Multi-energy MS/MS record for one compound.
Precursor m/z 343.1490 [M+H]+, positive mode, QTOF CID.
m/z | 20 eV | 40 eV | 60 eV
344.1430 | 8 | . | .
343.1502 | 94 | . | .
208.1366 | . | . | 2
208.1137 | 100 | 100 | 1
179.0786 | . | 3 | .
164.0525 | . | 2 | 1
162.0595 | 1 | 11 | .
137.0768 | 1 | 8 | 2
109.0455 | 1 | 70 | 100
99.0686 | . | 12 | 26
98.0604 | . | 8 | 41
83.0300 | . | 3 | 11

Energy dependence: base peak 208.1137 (C12H15FNO+) at low CE -> 109.0455 (C7H6F+) at high CE.
Question: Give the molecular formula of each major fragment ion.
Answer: 208.1137 C12H15FNO+; 162.0595 C6H12NO2S+; 109.0455 C7H6F+; 99.0686 C5H9NO+; 98.0604 C5H8NO+
Question: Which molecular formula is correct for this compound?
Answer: C16H23FN2O3S
Question: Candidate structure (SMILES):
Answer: CC(Cc1ccccc1F)C(=O)NCCN1CCS(=O)(=O)CC1
Question: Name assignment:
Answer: N-[2-(1,1-dioxo-1lambda6-thiomorpholin-4-yl)ethyl]-3-(2-fluorophenyl)-2-methylpropanamide
